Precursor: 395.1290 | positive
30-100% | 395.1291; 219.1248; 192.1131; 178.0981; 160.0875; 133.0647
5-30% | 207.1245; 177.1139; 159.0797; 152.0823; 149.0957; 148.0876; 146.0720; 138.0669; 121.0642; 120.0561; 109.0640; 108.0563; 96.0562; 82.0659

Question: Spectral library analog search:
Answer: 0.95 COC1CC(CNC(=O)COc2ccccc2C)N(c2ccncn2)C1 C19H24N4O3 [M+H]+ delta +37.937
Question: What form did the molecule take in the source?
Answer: [M+H]+
Question: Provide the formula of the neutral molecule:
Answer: C18H20ClFN4O3
Question: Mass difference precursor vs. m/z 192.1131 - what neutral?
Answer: C8H7ClFNO2
Question: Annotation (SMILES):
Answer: COC1CC(CNC(=O)COc2ccc(F)cc2Cl)N(c2ccncn2)C1
Question: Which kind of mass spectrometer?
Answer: Bruker timsTOF Pro 2
Question: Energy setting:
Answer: 40 eV
Question: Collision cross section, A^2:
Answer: 187.4
